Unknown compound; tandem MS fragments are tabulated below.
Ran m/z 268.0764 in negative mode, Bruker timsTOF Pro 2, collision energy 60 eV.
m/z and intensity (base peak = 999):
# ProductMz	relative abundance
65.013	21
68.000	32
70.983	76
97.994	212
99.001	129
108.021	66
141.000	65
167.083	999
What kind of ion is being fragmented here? [M-H]-
Identify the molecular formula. C11H15N3O3S
SMILES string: s1c(C(N)=O)cnc1NC(=O)C1CCOC(C)C1
